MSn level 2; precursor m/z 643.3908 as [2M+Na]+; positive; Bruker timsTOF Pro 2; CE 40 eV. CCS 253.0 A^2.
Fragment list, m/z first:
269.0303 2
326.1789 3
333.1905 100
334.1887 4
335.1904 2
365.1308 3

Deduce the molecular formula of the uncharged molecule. C15H26N4O3. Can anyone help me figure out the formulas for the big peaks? 333.1905 C15H26N4NaO3+.
